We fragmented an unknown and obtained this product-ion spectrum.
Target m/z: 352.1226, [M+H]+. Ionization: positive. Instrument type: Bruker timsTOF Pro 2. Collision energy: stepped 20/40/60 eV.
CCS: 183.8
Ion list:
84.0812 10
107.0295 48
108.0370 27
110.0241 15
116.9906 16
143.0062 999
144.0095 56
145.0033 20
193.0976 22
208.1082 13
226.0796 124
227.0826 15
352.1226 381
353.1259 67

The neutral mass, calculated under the [M+H]+ assumption, is 352.1226 - 1.0073 = 351.1153 Da.
76 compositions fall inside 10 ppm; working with C17H19ClFN3O2 (+1.0 ppm; RDBE 9).
Assigned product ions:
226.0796 C12H14ClFN+, loss of C5H6N2O2
143.0062 C7H5ClF+, loss of C10H15N3O2
107.0295 C7H4F+, loss of C10H16ClN3O2
Record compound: N-{1-[(2-chloro-4-fluorophenyl)methyl]piperidin-3-yl}-5-methyl-1,2-oxazole-3-carboxamide [C17H19ClFN3O2] Cc1cc(C(=O)NC2CCCN(Cc3ccc(F)cc3Cl)C2)no1
